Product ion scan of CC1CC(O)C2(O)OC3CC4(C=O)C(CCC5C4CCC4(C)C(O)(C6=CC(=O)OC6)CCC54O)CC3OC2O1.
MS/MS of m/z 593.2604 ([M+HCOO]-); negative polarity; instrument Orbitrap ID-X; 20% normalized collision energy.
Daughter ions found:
small peaks [below 5%]: 593.260 | mid-size peaks [5-30%]: 127.040 [C6H7O3-] / 419.205 [C23H31O7-] | big peaks [above 30% of base peak]: 547.253 [C29H39O10-]
